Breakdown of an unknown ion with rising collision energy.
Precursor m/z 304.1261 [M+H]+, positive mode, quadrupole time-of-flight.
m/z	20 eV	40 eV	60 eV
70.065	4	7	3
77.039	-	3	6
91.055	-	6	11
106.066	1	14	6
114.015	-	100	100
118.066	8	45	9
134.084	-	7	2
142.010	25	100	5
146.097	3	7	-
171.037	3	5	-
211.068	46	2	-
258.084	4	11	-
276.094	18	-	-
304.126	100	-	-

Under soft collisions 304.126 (C16H16F2N3O+) leads; under hard collisions 114.015 (C5H2F2N+) leads.
Determine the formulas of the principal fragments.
276.094 C14H12F2N3O+; 258.084 C14H10F2N3+; 211.068 C10H9F2N2O+; 142.010 C6H2F2NO+; 118.066 C8H8N+; 114.015 C5H2F2N+; 106.066 C7H8N+; 91.055 C7H7+
Formula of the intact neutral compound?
C16H15F2N3O
Structure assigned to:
1-(3,5-difluoropyridine-2-carbonyl)-N-phenylpyrrolidin-3-amine
Output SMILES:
O=C(c1ncc(F)cc1F)N1CCC(Nc2ccccc2)C1
